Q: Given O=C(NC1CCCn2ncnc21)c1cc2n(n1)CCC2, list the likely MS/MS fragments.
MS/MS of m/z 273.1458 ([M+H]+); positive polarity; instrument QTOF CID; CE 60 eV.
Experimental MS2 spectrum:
77.0388:21 79.0180:4 120.0561:2 122.0716:20 135.0556:100
